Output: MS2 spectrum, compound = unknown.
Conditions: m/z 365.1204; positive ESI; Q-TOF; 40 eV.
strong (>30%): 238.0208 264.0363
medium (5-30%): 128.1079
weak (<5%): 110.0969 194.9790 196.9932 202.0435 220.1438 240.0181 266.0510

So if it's [M+H]+, the molecule itself is 365.1204 - 1.0073 = 364.1131 Da.
Candidates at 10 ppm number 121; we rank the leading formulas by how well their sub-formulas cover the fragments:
C10H20F3N4O5P +2.1 ppm, 100%
C12H24ClF2N2O4P +0.3 ppm, 99%
C14H16N6O6 0.0 ppm, 98%
C14H24N2O5S2 +1.3 ppm, 98%
C17H21ClN4OS +1.8 ppm, 98%
Tie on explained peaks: C17H21ClN4OS vs C10H20F3N4O5P. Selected C17H21ClN4OS at +1.8 ppm, RDBE 9.
Assigned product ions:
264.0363 C12H11ClN3S+, loss of C5H11NO
238.0208 C10H9ClN3S+, loss of C7H13NO
194.9790 C8H4ClN2S+, loss of C9H18N2O
128.1079 C7H14NO+, loss of C10H8ClN3S
Note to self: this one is OC1CCCC1N1CCN(c2ccc(-c3ccc(Cl)s3)nn2)CC1, C17H21ClN4OS.
Isomeric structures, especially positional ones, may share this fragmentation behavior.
